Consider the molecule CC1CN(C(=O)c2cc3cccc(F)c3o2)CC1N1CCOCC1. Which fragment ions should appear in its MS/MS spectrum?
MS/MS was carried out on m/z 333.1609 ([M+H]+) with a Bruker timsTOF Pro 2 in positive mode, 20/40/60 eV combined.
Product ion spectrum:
mass	I(rel) [%]	Annotation
100.0764	3	C5H10NO+
107.0298	28	C7H4F+
154.1234	2	C9H16NO+
163.0199	100	C9H4FO2+
206.0619	4	C11H9FNO2+
246.0929	36	C14H13FNO2+
291.1146	16	C15H16FN2O3+
333.1623	88	C18H22FN2O3+
CCS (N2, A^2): 178.4
